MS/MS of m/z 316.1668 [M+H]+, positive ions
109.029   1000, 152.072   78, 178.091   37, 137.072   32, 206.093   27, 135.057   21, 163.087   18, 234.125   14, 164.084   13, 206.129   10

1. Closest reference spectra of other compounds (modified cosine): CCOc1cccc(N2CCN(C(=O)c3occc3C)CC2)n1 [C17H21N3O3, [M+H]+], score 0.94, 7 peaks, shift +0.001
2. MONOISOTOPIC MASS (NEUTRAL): 315.1583
3. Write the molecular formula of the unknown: C17H21N3O3
4. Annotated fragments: 152.072 C8H10NO2+; 137.072 C7H9N2O+; 109.029 C6H5O2+
5. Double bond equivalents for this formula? 9
6. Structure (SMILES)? C1CN(c2cccc(OCC)n2)CCN1C(=O)c1ccc(C)o1
7. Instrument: Bruker timsTOF Pro 2
8. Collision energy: 40 eV
